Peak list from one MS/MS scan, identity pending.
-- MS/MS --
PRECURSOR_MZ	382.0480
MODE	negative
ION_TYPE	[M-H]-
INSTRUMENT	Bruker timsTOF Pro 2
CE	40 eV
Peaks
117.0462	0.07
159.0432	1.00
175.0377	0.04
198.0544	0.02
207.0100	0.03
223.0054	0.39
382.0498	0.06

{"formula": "C16H12F3N3O3S", "smiles": "Cc1ccc(S(=O)(=O)Nc2cc(-c3cccnc3)on2)cc1C(F)(F)F"}
